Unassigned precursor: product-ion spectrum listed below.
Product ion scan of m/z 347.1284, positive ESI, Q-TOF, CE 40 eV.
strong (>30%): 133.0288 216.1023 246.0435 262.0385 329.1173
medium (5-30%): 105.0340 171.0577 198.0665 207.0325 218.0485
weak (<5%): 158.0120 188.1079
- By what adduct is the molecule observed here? [M+H]+
- Empirical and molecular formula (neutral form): C17H19ClN4O2
- SMILES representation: c1(NC(=O)c2cccc(C(=O)N3CCCCC3)c2)nn(C)cc1Cl
